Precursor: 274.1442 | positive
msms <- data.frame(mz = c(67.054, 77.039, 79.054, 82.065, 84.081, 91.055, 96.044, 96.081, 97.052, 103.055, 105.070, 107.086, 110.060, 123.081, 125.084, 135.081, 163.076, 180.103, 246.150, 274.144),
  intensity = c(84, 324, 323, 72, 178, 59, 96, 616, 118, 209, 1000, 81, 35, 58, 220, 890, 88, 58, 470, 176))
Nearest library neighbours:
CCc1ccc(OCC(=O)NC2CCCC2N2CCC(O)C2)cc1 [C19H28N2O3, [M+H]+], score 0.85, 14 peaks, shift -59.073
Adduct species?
[M+H-H2O]+
What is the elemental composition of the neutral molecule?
C16H21NO4
Marker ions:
77.039 = phenyl
Best-matching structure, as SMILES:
Cc1ccc(C)c(OCC(=O)NCC2(C(=O)O)CCC2)c1
What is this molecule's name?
1-{[2-(2,5-dimethylphenoxy)acetamido]methyl}cyclobutane-1-carboxylic acid
Which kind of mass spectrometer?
Bruker timsTOF Pro 2
Energy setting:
20/40/60 eV combined
CCS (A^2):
168.2
